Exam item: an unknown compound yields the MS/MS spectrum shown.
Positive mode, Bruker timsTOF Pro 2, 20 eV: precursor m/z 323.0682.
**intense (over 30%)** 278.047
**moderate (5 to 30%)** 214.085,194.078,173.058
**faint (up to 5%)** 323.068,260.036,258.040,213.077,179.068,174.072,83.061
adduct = [M+H]+
neutral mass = 322.0599
precursor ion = C12H14F3N2O3S+
fragments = 278.047 C11H11F3NO2S+
neutral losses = CH3NO (formamide (or NH3 + CO)) to 278.047
formula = C12H13F3N2O3S
rdbe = 6
groups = amide, sulfonamide, benzene ring, trifluoromethyl
smiles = Cc1cc(C(F)(F)F)ccc1S(=O)(=O)NC1(C(N)=O)CC1
